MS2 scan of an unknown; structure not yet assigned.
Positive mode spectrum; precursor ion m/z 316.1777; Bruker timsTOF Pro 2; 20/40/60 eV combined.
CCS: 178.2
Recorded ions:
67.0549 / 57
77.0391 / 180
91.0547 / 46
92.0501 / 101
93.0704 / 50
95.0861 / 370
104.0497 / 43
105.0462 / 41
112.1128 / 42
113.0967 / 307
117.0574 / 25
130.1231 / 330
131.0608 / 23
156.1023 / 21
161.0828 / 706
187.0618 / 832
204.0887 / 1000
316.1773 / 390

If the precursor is [M+H]+, then M = 316.1777 - 1.0073 = 315.1704 Da.
10 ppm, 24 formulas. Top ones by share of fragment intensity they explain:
C14H26N3O3P -2.4 ppm, 99%
C16H21N5O2 +2.9 ppm, 100%
C16H29NOS2 +4.3 ppm, 79%
C11H22ClN9 +5.6 ppm, 67%
C15H25NO6 +7.1 ppm, 97%
Equal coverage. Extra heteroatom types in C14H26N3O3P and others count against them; C16H21N5O2 stands (+2.9 ppm, RDBE 9).
What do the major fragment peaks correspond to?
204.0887 C9H10N5O+, loss of C7H12O
187.0618 C9H7N4O+, loss of C7H15NO
161.0828 C8H9N4+, loss of C8H13NO2
130.1231 C7H16NO+, loss of C9H6N4O
113.0967 C7H13O+, loss of C9H9N5O
95.0861 C7H11+, loss of C9H11N5O2
77.0391 C6H5+, loss of C10H17N5O2; phenyl
Annotated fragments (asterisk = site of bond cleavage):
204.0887 *NC(=O)Nc1cnn(-c2ccccc2)n1
187.0618 *C(=O)Nc1cnn(-c2ccccc2)n1
161.0828 *Nc1cnn(-c2ccccc2)n1
130.1231 *NCC1(C)CCCCO1
The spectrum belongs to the C16H21N5O2 compound c1ccc(-n2ncc(NC(=O)NCC3(C)CCCCO3)n2)cc1.
Caveat: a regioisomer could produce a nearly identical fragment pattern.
